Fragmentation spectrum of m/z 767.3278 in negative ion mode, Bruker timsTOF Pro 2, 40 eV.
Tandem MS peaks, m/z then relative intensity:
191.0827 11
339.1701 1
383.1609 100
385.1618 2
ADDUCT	[2M-H]-
FORMULA	C21H24N2O5
SMILES	COc1cccc(C(C)(CC(=O)O)NC(=O)c2cc3c([nH]c2=O)CCCC3)c1
